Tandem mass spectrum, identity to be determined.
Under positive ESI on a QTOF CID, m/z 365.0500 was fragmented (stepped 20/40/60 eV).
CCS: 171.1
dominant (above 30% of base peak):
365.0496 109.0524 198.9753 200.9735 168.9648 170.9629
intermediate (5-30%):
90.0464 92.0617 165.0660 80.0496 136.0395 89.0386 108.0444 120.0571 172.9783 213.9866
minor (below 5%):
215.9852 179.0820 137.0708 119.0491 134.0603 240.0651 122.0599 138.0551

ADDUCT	[M+H]+
FORMULA	C16H17BrN2O3
SMILES	COc1ccc(Br)cc1CN(C)C(=O)c1ccn(C)c(=O)c1
